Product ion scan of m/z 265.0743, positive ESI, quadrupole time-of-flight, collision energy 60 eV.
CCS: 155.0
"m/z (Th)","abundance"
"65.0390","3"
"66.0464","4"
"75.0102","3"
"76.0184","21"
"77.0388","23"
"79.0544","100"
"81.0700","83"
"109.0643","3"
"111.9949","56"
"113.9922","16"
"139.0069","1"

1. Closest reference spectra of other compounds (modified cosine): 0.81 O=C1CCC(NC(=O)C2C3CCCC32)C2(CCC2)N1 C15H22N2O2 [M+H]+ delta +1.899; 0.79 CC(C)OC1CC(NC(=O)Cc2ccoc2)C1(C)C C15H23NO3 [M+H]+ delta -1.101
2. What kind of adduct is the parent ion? [M+H-CH3OH]+
3. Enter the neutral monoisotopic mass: 296.0928
4. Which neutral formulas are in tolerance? C14H17ClN2O3 (+1.6 ppm), C12H13F5N2O (-5.3 ppm), C8H17F4N2O3P (+6.6 ppm); 41 CHNOPSFCl formulas within 10 ppm
5. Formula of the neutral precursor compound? C14H17ClN2O3
6. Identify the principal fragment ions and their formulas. 111.9949 C5H3ClN+; 81.0700 C6H9+; 79.0544 C6H7+; 77.0388 C6H5+; 76.0184 C5H2N+
7. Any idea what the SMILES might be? COC(=O)C1CCCCC1NC(=O)c1ccc(Cl)cn1
